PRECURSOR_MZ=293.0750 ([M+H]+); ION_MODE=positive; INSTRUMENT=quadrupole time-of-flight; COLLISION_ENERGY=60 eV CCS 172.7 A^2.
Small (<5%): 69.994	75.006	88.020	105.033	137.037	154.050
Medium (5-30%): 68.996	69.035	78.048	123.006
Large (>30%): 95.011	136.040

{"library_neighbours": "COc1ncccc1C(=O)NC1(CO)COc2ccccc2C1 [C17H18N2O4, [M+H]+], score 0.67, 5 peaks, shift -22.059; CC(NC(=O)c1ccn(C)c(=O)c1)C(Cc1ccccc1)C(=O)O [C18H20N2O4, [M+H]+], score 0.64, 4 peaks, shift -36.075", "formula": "C11H11F3N2O4", "smiles": "O=C(O)CC(NC(=O)c1cc(C2CC2)on1)C(F)(F)F"}
